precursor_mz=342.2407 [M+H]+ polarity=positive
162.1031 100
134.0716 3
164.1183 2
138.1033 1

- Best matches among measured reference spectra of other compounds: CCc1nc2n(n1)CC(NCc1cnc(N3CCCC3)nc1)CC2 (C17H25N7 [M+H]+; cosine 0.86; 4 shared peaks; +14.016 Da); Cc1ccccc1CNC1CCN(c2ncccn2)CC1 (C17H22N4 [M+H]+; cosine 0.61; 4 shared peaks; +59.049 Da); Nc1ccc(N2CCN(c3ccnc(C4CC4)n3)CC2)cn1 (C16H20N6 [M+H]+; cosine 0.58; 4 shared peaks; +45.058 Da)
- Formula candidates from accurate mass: C18H27N7 (+1.8 ppm), C17H31F4NO (-2.2 ppm), C10H31N9O2S (+3.8 ppm), C17H31N3O4 (+5.8 ppm), C15H31N7S (-8.0 ppm); 19 CHNOPSFCl formulas within 10 ppm
- Molecular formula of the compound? C18H27N7
- Which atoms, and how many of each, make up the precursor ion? C18H28N7+
- Annotate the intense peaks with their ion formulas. 162.1031 C9H12N3+
- Candidate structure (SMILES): CC(C)c1nc2n(n1)CC(NCc1cnc(N3CCCC3)nc1)CC2
- Instrument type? Bruker timsTOF Pro 2
- Collision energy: 40 eV
- Collision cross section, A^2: 182.4
